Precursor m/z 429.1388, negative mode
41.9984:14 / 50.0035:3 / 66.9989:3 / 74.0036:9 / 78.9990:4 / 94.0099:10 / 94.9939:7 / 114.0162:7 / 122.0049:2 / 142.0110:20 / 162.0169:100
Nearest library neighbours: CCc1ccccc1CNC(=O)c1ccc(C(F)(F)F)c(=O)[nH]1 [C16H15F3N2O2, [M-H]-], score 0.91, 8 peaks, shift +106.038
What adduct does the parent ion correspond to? [M+HCOO]-
State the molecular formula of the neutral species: C17H19F3N4O3
Which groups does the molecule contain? amide; pyridine; pyrazole; trifluoromethyl
Structure, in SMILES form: CC1Cc2c(C(=O)NCCOc3ncccc3C(F)(F)F)n[nH]c2C(C)O1
MS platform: Orbitrap ID-X, MSn scans merged into one pseudo-MS2
CE: NCE 15/20/40/60 merged
